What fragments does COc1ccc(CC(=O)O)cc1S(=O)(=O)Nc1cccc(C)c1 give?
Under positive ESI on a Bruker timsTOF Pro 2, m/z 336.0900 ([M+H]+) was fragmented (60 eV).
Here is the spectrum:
106.0654:999[C7H8N+] 107.0735:755[C7H9N+] 77.0394:87[C6H5+] 79.0558:63[C6H7+] 91.0548:46[C7H7+] 89.0396:44[C7H5+] 194.0945:30 94.0653:25[C6H8N+] 193.0877:24
CCS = 177.5
